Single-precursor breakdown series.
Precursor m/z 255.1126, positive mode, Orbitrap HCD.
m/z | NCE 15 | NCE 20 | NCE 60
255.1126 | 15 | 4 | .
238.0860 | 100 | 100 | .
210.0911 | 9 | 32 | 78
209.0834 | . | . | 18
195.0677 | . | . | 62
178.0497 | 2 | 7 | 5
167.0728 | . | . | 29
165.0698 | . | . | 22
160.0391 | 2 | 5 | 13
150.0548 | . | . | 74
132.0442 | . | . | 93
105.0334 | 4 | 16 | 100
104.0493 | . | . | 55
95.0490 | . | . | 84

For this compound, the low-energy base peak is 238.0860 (C15H12NO2+) and the high-energy base peak is 105.0334 (C7H5O+).
Question: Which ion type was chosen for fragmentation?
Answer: [M+H]+
Question: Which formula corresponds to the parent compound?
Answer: C15H14N2O2
Question: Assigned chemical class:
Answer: Benzenoids > Benzene and substituted derivatives > Benzophenones
Question: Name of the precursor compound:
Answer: Nepafenac
Question: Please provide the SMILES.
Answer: c1(N)c(CC(N)=O)cccc1C(=O)c1ccccc1
